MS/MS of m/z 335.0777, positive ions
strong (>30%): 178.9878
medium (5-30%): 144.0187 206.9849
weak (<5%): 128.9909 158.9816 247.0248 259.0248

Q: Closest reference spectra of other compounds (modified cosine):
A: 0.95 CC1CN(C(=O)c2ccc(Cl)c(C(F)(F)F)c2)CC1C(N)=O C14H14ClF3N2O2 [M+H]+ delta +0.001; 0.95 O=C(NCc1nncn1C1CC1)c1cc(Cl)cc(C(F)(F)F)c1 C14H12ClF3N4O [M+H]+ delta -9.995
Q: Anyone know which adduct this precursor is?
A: [M+H]+
Q: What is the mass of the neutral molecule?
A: 334.0696
Q: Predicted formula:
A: C14H14ClF3N2O2
Q: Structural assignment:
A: O=C1CCCC(CNC(=O)c2ccc(Cl)c(C(F)(F)F)c2)N1
Q: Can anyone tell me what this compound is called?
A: 4-chloro-N-{[(2R)-6-oxopiperidin-2-yl]methyl}-3-(trifluoromethyl)benzamide
Q: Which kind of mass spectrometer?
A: Bruker timsTOF Pro 2
Q: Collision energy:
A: 60 eV
Q: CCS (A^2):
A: 177.5
